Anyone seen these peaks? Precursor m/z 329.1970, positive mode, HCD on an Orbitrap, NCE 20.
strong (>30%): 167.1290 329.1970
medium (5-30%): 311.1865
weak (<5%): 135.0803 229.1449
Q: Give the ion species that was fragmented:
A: [M+H]+
Q: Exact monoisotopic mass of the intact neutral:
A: 328.1899
Q: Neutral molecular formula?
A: C18H24N4O2
Q: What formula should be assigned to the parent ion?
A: C18H25N4O2+
Q: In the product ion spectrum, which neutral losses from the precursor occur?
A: H2O (water) to 311.1865
Q: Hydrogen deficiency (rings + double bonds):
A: 9
Q: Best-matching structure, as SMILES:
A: CCOc1ccc(CC(=O)N2CCC(c3nncn3C)CC2)cc1
Q: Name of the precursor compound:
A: 2-(4-ETHOXYPHENYL)-1-[4-(4-METHYL-4H-1,2,4-TRIAZOL-3-YL)PIPERIDIN-1-YL]ETHAN-1-ONE
